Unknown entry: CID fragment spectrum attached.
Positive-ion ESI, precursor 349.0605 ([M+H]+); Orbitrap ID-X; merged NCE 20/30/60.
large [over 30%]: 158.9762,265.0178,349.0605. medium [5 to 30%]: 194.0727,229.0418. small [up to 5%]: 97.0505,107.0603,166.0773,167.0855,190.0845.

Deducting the [M+H]+ adduct from the precursor gives 349.0605 - 1.0073 = 348.0532 Da.
67 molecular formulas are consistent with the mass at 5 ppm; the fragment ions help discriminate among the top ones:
C14H10ClFN6O2 -1.6 ppm, 100%
C11H13FN4O6S -2.2 ppm, 100%
C7H9F5N8OS -2.3 ppm, 100%
C16H14Cl2N4O -3.6 ppm, 100%
Parsimony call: C16H14Cl2N4O (-3.6 ppm, RDBE 11) beats C14H10ClFN6O2, which covers the fragments equally but needs more heteroatom kinds.
Diagnostic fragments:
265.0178 C14H11Cl2O+, loss of C2H4N4
229.0418 C14H10ClO+, loss of C2H5ClN4
158.9762 C7H5Cl2+, loss of C9H10N4O
97.0505 C3H5N4+, loss of C13H10Cl2O
Parts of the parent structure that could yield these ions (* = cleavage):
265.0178 *Cc1cccc(OCc2c(Cl)cccc2Cl)c1
158.9762 *Cc1c(Cl)cccc1Cl
97.0505 *CNc1ncn[nH]1
The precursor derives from N-{3-[(2,6-dichlorobenzyl)oxy]benzyl}-4H-1,2,4-triazol-3-amine (C16H14Cl2N4O), SMILES c1c(CNc2ncn[nH]2)cccc1OCc1c(Cl)cccc1Cl.
